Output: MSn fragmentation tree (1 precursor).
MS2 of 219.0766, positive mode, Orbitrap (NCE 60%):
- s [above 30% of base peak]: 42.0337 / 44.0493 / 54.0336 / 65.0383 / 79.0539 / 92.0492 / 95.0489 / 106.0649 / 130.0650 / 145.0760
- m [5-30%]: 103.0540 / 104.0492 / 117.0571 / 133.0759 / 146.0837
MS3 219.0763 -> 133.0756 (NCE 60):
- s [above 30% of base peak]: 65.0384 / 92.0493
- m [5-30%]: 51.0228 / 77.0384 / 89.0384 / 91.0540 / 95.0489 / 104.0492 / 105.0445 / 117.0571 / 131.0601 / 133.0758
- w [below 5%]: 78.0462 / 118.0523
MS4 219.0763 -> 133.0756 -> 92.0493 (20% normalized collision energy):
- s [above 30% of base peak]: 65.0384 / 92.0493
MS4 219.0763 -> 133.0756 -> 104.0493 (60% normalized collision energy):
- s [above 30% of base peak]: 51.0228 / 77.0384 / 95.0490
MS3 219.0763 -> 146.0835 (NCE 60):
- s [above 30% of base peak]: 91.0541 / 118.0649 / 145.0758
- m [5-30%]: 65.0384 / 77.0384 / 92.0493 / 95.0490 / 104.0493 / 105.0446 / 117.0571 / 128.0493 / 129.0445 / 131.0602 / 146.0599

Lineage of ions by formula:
C11H11N2O3+ -(C3H2O3)-> C8H9N2+ -(C2H3N)-> C6H6N+
C11H11N2O3+ -(C3H2O3)-> C8H9N2+ -(CH3N)-> C7H6N+
C11H11N2O3+ -(C2HO3)-> C9H10N2+
adduct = [M+H]+
formula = C11H10N2O3
smiles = c1cc(C(=O)O)ccc1N1N=C(C)CC1=O
